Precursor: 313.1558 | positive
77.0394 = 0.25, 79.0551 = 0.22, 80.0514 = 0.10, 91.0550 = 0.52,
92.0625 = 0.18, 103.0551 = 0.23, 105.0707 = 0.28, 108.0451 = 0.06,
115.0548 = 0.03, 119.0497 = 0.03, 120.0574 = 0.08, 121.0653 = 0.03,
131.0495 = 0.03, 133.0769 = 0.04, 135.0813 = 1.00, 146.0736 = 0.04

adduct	[M+H]+
candidate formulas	C12H26Cl2N4O (+0.5 ppm), C17H25ClO3 (-2.2 ppm), C18H20N2O3 (+3.6 ppm), C18H20F4 (-5.1 ppm), C13H20F4N2O2 (+7.8 ppm); 36 CHNOPSFCl formulas within 10 ppm
formula	C18H20N2O3
precursor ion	C18H21N2O3+
fragments	135.0813 C9H11O+; 105.0707 C8H9+; 103.0551 C8H7+; 91.0550 C7H7+; 77.0394 C6H5+
diagnostic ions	91.0550 = benzyl/tropylium, 77.0394 = phenyl
smiles	COc1ccc2c(c1)CCCN(C(C(=O)O)c1cccnc1)C2
instrument	Bruker timsTOF Pro 2
collision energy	60 eV
ccs	173.0
